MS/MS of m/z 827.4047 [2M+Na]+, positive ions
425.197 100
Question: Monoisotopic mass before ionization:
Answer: 402.2067
Question: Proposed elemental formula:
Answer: C21H27FN4O3
Question: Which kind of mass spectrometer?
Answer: Bruker timsTOF Pro 2
Question: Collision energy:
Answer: 20/40/60 eV combined
Question: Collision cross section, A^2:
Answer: 285.1
